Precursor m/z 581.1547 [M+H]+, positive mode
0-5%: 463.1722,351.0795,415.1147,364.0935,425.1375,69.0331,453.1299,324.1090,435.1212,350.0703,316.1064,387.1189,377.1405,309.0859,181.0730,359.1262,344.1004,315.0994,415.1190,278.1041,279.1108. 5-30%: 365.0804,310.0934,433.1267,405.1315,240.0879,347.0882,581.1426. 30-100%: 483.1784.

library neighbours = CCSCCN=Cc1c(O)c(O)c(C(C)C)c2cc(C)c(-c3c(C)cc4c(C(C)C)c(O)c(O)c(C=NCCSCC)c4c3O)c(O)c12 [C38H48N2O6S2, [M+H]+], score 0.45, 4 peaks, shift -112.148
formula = C23H26FN6O9P
precursor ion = C23H27FN6O9P+
fragments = 483.1784 C23H24FN6O5+; 463.1722 C23H23N6O5+; 69.0331 C4H5O+
class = Benzenoids > Benzene and substituted derivatives > Aniline and substituted anilines
smiles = COc1cc(Nc2ncc(F)c(Nc3ccc4c(n3)N(COP(=O)(O)O)C(=O)C(C)(C)O4)n2)cc(OC)c1OC
name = Fostamatinib
instrument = Orbitrap ID-X, MSn scans merged into one pseudo-MS2
collision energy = NCE 15/20/30/40/60 merged
